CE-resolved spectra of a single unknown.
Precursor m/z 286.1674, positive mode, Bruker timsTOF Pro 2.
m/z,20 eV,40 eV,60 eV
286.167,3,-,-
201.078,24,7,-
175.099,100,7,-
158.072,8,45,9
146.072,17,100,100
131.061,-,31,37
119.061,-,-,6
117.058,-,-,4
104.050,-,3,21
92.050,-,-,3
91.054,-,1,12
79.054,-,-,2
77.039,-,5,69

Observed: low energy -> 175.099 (C9H11N4+) base peak; high energy -> 146.072 (C8H8N3+) base peak.
Adduct	[M+H]+
Fragments	201.078 C10H9N4O+; 175.099 C9H11N4+; 158.072 C9H8N3+; 146.072 C8H8N3+; 77.039 C6H5+
Formula	C15H19N5O
Smiles	O=C(NCc1nncn1-c1ccccc1)NCC1CCC1
Name	3-(cyclobutylmethyl)-1-[(4-phenyl-4H-1,2,4-triazol-3-yl)methyl]urea
